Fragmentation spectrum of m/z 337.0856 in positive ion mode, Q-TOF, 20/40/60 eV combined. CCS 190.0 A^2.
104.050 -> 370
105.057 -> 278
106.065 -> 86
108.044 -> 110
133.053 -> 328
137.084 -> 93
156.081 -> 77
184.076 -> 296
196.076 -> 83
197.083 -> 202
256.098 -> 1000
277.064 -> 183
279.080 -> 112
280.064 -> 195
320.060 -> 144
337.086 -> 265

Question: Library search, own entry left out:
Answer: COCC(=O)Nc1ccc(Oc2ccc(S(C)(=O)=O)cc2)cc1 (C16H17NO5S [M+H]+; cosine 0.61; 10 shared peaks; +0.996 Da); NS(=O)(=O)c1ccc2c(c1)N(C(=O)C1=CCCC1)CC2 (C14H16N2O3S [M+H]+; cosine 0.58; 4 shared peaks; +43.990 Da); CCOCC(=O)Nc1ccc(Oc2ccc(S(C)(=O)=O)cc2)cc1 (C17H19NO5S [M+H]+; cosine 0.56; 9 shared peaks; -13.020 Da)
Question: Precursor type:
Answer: [M+H]+
Question: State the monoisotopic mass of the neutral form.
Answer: 336.0780
Question: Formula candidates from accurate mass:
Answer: C10H19F2O8P (-0.7 ppm), C15H16N2O5S (+1.0 ppm), C15H16F4O2S (-7.1 ppm), C10H20Cl2F2N4S (+8.8 ppm), C12H17ClF4O4 (+9.4 ppm); 102 CHNOPSFCl formulas within 10 ppm
Question: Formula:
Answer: C15H16N2O5S
Question: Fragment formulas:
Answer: 256.098 C15H14NO3+; 133.053 C8H7NO+; 104.050 C7H6N+
Question: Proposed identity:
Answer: 2-methoxy-N-[4-(4-sulfamoylphenoxy)phenyl]acetamide
Question: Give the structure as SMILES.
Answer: COCC(=O)Nc1ccc(Oc2ccc(S(N)(=O)=O)cc2)cc1
